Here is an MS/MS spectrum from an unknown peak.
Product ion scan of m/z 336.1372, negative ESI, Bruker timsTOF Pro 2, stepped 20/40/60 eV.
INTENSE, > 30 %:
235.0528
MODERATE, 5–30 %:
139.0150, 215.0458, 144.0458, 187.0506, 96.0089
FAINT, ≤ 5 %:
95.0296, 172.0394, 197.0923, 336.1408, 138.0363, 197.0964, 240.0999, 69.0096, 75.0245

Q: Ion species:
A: [M-H]-
Q: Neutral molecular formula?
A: C16H20FN3O4
Q: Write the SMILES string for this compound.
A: CCOC1CN(C(=O)C(CC(N)=O)NC(=O)c2ccccc2F)C1
